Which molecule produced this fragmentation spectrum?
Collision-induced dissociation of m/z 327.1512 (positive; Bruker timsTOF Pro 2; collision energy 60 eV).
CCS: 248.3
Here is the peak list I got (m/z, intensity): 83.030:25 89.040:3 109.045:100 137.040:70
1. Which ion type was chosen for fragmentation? [M+H]+
2. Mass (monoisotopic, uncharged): 326.1431
3. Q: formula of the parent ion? C19H20FN2O2+
4. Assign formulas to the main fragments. 137.040 C8H6FO+; 109.045 C7H6F+
5. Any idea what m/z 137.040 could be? C8H6FO+
6. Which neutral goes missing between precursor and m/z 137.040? C11H14N2O
7. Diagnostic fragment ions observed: 109.045 = fluorobenzyl
8. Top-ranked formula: C19H19FN2O2
9. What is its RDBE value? 11
10. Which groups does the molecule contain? amide; benzene ring; pyrrolidine; aryl fluoride
11. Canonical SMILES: Cc1ccc(F)c(C(=O)N2CCC(C(N)=O)(c3ccccc3)C2)c1
12. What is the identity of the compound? 1-(2-fluoro-5-methylbenzoyl)-3-phenylpyrrolidine-3-carboxamide
